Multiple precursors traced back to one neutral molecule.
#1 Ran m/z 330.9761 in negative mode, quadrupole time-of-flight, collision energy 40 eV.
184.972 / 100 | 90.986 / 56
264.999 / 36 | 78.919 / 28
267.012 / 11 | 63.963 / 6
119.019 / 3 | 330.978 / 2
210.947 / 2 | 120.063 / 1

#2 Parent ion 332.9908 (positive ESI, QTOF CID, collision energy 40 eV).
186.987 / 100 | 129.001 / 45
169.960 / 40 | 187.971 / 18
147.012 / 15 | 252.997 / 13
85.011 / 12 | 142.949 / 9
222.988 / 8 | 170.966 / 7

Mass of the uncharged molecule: 331.9834 from 330.9761 as [M-H]-, 331.9835 from 332.9908 as [M+H]+.
- What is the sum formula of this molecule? C11H13BrN2O3S
- Propose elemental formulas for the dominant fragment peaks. from the [M-H]- precursor, 264.999 C11H10BrN2O-; 184.972 C6H6BrN2-; 90.986 C2H3O2S-; 78.919 Br-; 63.963 O2S-
- Proposed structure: Cc1nc(NC(=O)C2CCS(=O)(=O)C2)ccc1Br
